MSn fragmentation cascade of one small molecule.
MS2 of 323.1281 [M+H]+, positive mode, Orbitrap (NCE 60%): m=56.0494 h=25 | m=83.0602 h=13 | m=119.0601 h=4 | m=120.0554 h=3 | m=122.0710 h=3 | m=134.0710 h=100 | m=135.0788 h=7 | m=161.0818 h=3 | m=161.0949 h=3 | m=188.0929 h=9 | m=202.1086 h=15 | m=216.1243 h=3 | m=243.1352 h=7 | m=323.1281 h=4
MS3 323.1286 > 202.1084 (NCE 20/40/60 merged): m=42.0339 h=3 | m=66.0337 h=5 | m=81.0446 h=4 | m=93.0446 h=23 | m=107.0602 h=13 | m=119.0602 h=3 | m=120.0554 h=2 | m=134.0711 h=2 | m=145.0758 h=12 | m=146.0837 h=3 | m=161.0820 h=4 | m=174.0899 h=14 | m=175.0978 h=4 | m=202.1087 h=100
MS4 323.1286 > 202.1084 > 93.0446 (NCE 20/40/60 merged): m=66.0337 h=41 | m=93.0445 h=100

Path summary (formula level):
C13H19N6O2S+ -(C3H7NO2S)-> C10H12N5+
Chemical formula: C13H18N6O2S
SMILES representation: Cc1nccn1-c1ccc(N2CCN(S(C)(=O)=O)CC2)nn1
